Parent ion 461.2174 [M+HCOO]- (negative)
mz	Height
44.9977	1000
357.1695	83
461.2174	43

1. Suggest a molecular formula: C24H32O6
2. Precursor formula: C25H33O8-
3. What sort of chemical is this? Hydroxysteroids
4. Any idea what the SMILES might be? CC1(C)OC2CC3C4CCC5=CC(=O)C=CC5(C)C4C(O)CC3(C)C2(C(=O)CO)O1
5. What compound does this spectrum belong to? Desonide
6. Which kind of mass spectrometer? Orbitrap ID-X
7. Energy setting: NCE 20%
